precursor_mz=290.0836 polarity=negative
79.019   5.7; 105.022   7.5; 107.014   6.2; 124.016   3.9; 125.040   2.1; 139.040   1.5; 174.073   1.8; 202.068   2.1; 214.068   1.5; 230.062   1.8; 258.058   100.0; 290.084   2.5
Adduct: [M-H]-
Neutral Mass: 291.0907
Candidate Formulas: C15H14FNO4 (+0.7 ppm), C11H13N7OS (+2.2 ppm), C13H19F2NS2 (-6.3 ppm); 37 CHNOPSFCl formulas within 10 ppm
Formula: C15H14FNO4
Neutral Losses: CH4O (methanol) to 258.058
Smiles: COC(=O)Cc1occc1C(=O)Nc1ccc(C)c(F)c1
Instrument: Bruker timsTOF Pro 2
Collision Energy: stepped 20/40/60 eV
Ccs: 163.9
